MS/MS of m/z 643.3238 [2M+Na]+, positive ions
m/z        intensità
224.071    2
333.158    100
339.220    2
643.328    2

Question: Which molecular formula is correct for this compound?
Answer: C19H22N2O2
Question: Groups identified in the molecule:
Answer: amide, alcohol, benzene ring, pyridine, pyrrolidine
Question: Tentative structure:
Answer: O=C(c1cc(C)cc2c(C)ccnc12)N1CCC(O)(C2CC2)C1
Question: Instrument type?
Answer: Bruker timsTOF Pro 2
Question: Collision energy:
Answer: 20/40/60 eV combined
Question: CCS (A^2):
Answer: 258.5
